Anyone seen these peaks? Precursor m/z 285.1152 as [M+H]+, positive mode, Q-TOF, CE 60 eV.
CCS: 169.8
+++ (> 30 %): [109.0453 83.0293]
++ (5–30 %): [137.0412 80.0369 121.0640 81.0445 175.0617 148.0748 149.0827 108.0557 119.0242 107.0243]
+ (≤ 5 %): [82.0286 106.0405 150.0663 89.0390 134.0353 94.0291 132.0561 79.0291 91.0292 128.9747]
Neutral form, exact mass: 284.1073. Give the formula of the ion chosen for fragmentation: C15H14FN4O+. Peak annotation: 175.0617 C8H7N4O+, 149.0827 C7H9N4+, 137.0412 C8H6FO+, 121.0640 C8H9O+, 109.0453 C7H6F+. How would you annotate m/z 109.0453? C7H6F+. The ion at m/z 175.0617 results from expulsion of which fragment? C7H7F. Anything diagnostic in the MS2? 109.0453 = fluorobenzyl. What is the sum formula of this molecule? C15H13FN4O. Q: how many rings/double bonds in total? 11. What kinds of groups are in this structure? amide, benzene ring, pyridine, aryl fluoride. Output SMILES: c1(C)nc2ccc(NC(=O)c3ccc(F)c(C)c3)cn2n1. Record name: 4-fluoro-3-methyl-N-{2-methyl-[1,2,4]triazolo[1,5-a]pyridin-6-yl}benzamide.
